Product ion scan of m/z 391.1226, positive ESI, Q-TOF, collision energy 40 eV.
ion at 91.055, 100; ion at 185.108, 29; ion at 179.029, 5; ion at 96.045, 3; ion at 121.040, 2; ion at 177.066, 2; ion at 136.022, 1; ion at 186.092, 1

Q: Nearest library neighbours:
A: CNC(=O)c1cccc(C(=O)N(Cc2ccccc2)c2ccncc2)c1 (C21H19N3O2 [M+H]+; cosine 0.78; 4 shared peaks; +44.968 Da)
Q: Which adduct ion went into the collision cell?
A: [M+H]+
Q: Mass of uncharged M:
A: 390.1150
Q: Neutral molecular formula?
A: C21H18N4O2S
Q: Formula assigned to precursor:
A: C21H19N4O2S+
Q: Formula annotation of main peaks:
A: 185.108 C12H13N2+; 179.029 C8H7N2OS+; 91.055 C7H7+
Q: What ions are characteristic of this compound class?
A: 91.055 = benzyl/tropylium
Q: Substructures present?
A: amide, benzene ring, pyridine, thiophene
Q: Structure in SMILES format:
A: O=C(CCc1nc(-c2ccsc2)no1)N(Cc1ccccc1)c1ccncc1
Q: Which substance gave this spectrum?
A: N-benzyl-N-(pyridin-4-yl)-3-[3-(thiophen-3-yl)-1,2,4-oxadiazol-5-yl]propanamide
